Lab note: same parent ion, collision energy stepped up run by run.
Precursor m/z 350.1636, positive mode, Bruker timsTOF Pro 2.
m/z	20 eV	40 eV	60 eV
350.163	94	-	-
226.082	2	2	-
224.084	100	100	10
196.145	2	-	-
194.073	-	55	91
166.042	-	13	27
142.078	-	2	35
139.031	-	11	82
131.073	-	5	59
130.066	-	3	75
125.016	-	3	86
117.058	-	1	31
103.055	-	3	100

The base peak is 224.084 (C12H15ClNO+) when the collision energy is low and 103.055 (C8H7+) when it is high.
1. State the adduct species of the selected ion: [M+H]+
2. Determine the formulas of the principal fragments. 224.084 C12H15ClNO+; 194.073 C11H13ClN+; 166.042 C9H9ClN+; 142.078 C11H10+; 139.031 C8H8Cl+; 131.073 C9H9N+; 130.066 C9H8N+; 125.016 C7H6Cl+
3. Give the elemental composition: C18H24ClN3O2
4. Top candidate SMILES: CC1COC(c2cccc(Cl)c2)CN1CCC(=O)N(C)CCC#N
